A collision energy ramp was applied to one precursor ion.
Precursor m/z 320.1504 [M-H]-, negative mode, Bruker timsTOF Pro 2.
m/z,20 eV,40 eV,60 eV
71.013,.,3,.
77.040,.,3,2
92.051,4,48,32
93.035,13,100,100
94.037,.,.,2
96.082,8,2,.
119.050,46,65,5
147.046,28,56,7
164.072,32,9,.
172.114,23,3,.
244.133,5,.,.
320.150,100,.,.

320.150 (C17H22NO5-) is most intense at low collision energy but is overtaken by 93.035 (C6H5O-) at high collision energy.
What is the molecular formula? C17H23NO5
SMILES: COCC1(C(=O)O)CCN(C(=O)C(C)Oc2ccccc2)CC1
Exam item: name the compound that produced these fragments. 4-(methoxymethyl)-1-(2-phenoxypropanoyl)piperidine-4-carboxylic acid
